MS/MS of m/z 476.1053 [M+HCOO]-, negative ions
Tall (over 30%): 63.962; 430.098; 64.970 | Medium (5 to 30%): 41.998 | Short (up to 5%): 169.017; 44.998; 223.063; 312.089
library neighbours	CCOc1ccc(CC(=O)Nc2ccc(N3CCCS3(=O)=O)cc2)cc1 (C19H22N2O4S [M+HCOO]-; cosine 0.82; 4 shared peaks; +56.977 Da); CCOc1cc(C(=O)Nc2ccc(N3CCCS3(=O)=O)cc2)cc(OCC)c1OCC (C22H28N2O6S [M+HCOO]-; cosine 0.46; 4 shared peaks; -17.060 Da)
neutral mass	431.1070
candidate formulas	C21H22ClN3O3S (+0.1 ppm), C14H21F4N5O2S2 (-0.4 ppm), C14H22FNO13 (-1.0 ppm), C15H27Cl2F4NO2S (-1.1 ppm), C11H22FN7O6S2 (+3.2 ppm); 124 CHNOPSFCl formulas within 5 ppm
formula	C21H22ClN3O3S
fragments	430.098 C21H21ClN3O3S-, 64.970 HO2S-, 63.962 O2S-, 41.998 CNO-
neutral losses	CH2O2 (formic acid from the adduct) to 430.098
rdbe	12
smiles	O=C(NCCc1c[nH]c2ccccc12)c1ccc(Cl)c(N2CCCCS2(=O)=O)c1
instrument	Orbitrap ID-X, MSn scans merged into one pseudo-MS2
collision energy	stepped or merged NCE 15/20/40/60
